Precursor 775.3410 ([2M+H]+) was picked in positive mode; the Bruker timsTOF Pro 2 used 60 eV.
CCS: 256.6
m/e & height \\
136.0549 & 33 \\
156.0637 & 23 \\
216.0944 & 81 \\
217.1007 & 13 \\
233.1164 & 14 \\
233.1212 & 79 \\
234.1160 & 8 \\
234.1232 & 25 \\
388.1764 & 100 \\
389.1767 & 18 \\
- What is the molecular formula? C20H20F3N5
- Which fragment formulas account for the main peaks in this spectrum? 388.1764 C20H21F3N5+; 233.1212 C12H14FN4+; 216.0944 C12H11FN3+; 156.0637 C8H8F2N+; 136.0549 C8H7FN+
- Equivalents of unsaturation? 12
- Elucidated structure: CC(NC1CCc2nnc(-c3ccc(F)cc3)n2C1)c1ccc(C(F)F)nc1
